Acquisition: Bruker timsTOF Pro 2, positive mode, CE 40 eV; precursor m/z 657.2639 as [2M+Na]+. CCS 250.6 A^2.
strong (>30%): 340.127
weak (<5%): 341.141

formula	C16H19N3O4
fragments	340.127 C16H19N3NaO4+
rdbe	9
